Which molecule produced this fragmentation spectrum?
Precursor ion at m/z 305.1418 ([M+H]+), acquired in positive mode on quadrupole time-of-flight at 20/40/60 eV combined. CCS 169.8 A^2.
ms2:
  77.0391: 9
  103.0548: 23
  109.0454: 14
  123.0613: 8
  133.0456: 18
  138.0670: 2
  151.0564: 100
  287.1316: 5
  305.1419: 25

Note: [M+H]+ assumed; M = 305.1418 - 1.0073 = 304.1345 Da.
Neutral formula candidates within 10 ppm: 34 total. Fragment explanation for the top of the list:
C12H18F2N4O3 -0.6 ppm, 90%
C15H17FN4O2 +3.2 ppm, 100%
C10H18ClFN8 +6.0 ppm, 87%
C8H14F2N10O +8.3 ppm, 97%
C15H17FN4O2 is favoured by the fragmentation data (+3.2 ppm; RDBE 9).
Product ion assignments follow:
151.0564 C9H8FO+, loss of C6H10N4O
133.0456 C9H6F+, loss of C6H12N4O2
123.0613 C8H8F+, loss of C7H10N4O2
109.0454 C7H6F+, loss of C8H12N4O2; fluorobenzyl
77.0391 C6H5+, loss of C9H13FN4O2; phenyl
Fragment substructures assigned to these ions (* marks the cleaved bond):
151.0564 *C(=O)c1cc(F)ccc1CC
123.0613 *c1cc(F)ccc1CC
109.0454 *Cc1ccc(F)cc1*
Compound: CCc1ccc(F)cc1C(=O)NC1CCOC1c1ncn[nH]1; Formula: C15H17FN4O2
